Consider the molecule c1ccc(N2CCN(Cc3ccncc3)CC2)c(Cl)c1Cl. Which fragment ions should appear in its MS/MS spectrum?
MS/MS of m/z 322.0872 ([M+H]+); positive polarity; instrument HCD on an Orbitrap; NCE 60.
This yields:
92.049 = 0.17 "C6H6N+"; 128.062 = 0.06; 143.085 = 0.07; 152.026 = 0.06 "C8H7ClN+"; 153.034 = 0.13 "C8H8ClN+"; 166.029 = 0.08 "C8H7ClN2+"; 188.003 = 1.00 "C8H8Cl2N+"; 195.068 = 0.13 "C10H12ClN2+"
